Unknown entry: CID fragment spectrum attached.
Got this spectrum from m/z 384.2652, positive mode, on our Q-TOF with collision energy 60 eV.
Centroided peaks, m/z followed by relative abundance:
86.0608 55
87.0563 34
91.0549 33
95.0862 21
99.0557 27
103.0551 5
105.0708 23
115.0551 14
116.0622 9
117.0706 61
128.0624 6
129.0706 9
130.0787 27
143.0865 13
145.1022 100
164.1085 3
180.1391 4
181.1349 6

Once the [M+H]+ adduct is accounted for, M = 384.2652 - 1.0073 = 383.2579 Da.
10 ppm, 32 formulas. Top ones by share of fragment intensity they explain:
C20H34FN3O3 -1.3 ppm, 92%
C23H33N3O2 +1.7 ppm, 100%
C16H30FN9O +5.7 ppm, 100%
C20H37N3O2S -7.1 ppm, 91%
Coverage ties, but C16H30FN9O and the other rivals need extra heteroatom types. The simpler C23H33N3O2 is right (+1.7 ppm; RDBE 9).
Consistent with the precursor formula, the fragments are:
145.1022 C11H13+, loss of C12H21N3O2
117.0706 C9H9+, loss of C14H25N3O2
91.0549 C7H7+, loss of C16H27N3O2; benzyl/tropylium
87.0563 C3H7N2O+, loss of C20H27NO
86.0608 C4H8NO+, loss of C19H26N2O
Fragment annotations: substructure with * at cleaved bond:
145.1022 *C1CC(C)(C)c2ccccc21
117.0706 *c1ccccc1C(*)(C)C
86.0608 *CCN(*)C(C)=O
Answer: 1-acetyl-N-(3,3-dimethyl-2,3-dihydro-1H-inden-1-yl)-1,4-diazaspiro[5.5]undecane-4-carboxamide; C23H33N3O2; CC(=O)N1CCN(C(=O)NC2CC(C)(C)c3ccccc32)CC12CCCCC2
